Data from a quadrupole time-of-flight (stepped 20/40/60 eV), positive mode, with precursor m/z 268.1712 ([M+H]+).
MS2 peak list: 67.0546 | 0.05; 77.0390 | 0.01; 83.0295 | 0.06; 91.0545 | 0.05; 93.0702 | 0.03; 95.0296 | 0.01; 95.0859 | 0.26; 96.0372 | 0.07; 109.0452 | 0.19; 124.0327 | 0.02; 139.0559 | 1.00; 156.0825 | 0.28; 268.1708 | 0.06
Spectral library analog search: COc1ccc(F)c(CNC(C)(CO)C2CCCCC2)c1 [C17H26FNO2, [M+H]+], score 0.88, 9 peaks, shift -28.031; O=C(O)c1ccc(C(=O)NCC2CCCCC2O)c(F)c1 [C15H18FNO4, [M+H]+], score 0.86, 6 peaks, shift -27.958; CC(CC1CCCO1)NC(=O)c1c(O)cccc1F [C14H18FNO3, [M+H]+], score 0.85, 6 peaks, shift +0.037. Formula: C15H22FNO2. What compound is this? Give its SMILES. COc1ccc(F)c(CNC2(CCO)CCCC2)c1.
